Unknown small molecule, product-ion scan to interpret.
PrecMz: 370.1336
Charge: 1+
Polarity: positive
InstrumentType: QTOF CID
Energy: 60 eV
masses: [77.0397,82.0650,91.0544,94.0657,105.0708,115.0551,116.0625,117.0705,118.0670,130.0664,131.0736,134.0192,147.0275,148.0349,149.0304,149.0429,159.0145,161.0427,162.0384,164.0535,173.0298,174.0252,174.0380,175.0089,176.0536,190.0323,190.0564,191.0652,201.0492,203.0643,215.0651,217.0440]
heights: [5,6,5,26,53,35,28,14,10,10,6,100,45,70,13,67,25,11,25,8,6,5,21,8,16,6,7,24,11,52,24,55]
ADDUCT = [M+H]+
FORMULA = C18H19N5O2S
GROUPS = amide, benzene ring, thiazole
SMILES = Cc1ccc(-c2csc(NC(=O)c3cn(CC4(C)COC4)nn3)n2)cc1
